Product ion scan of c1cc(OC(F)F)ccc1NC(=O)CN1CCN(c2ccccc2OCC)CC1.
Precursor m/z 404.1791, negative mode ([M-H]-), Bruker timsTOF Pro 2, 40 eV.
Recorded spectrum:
dominant: [134.0616 [C8H8NO-],158.0425 [C7H6F2NO-],241.0802 [C11H11F2N2O2-],404.1806 [C21H24F2N3O3-]]
intermediate: [107.0371 [C6H5NO-],118.0308,134.0245 [C7H4NO2-],198.0372 [C9H6F2NO2-]]
